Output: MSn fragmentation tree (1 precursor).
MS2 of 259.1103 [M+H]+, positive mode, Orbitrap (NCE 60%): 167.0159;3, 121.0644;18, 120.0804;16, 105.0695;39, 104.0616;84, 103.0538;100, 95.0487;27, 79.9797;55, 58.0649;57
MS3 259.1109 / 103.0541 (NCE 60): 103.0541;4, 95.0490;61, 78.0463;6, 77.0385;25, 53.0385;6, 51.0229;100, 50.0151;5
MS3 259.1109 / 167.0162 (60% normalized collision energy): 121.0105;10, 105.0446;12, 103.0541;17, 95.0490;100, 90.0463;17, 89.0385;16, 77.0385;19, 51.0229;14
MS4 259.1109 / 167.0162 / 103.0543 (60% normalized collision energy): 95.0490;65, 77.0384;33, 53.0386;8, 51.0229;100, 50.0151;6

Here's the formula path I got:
C11H19N2O3S+, minus C3H12N2O3S gives C8H7+
C11H19N2O3S+, minus C3H12N2O gives C8H7O2S+, minus O2S gives C8H7+
formula: C11H18N2O3S
smiles: CC(O)CNC(C)c1cccc(S(N)(=O)=O)c1
name: 3-[1-(2-hydroxypropylamino)ethyl]benzenesulfonamide
